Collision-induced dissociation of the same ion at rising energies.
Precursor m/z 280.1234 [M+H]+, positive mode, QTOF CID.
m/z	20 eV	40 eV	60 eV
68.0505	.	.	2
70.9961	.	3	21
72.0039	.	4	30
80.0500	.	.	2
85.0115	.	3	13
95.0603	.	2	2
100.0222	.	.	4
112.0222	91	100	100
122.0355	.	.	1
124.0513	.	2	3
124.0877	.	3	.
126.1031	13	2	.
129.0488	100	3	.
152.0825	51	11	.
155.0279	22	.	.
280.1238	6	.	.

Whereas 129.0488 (C5H9N2S+) is the most intense fragment under gentle conditions, 112.0222 (C5H6NS+) prevails under harsh ones.
1. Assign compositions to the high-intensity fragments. 155.0279 C6H7N2OS+, 152.0825 C7H10N3O+, 129.0488 C5H9N2S+, 126.1031 C6H12N3+, 112.0222 C5H6NS+
2. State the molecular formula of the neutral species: C12H17N5OS
3. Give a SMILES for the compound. CCc1nn(C)cc1NC(=O)NCc1nc(C)cs1
